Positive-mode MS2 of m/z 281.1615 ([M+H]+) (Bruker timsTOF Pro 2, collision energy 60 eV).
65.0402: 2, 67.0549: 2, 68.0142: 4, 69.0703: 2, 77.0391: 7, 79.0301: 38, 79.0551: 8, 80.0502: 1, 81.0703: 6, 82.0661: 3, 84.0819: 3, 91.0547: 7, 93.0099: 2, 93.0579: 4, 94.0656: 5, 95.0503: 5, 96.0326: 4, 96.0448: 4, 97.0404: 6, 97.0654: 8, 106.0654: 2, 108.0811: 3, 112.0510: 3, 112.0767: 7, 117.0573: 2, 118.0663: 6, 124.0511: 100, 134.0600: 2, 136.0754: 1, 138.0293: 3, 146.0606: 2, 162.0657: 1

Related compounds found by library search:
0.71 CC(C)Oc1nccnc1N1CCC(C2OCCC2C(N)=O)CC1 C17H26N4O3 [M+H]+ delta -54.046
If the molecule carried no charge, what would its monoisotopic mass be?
280.1535
Formulas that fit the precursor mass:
C13H20N4O3 (+2.4 ppm), C11H22F2N4S (+3.2 ppm), C8H21ClN8O (+5.5 ppm), C12H24O7 (+7.2 ppm), C13H20F4N2 (-7.3 ppm); 12 CHNOPSFCl formulas within 10 ppm
Molecular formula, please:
C13H20N4O3
Formula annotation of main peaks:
124.0511 C5H6N3O+, 112.0767 C6H10NO+, 97.0654 C6H9O+, 79.0551 C6H7+, 79.0301 C4H3N2+
Annotated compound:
4-{[(6-ethoxypyrimidin-4-yl)amino]methyl}oxane-4-carboxamide
In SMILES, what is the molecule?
C1COCCC1(CNc1cc(OCC)ncn1)C(N)=O
